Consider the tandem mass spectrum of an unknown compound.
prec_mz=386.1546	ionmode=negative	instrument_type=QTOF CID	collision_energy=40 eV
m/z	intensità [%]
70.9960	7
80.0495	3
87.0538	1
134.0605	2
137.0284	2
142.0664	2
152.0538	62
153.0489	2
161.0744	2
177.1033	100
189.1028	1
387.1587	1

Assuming [M-H]-, what neutral mass results? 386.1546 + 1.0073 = 387.1619 Da.
95 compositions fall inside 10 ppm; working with C20H25N3O3S (+0.6 ppm; RDBE 10).
Annotated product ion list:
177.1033 C10H13N2O-, loss of C10H11NO2S
152.0538 C8H10NS-, loss of C12H14N2O3
The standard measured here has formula C20H25N3O3S and structure Cc1csc(C2CCCN(C(C)C(=O)NCc3ccc(C(=O)O)cc3)C2)n1.
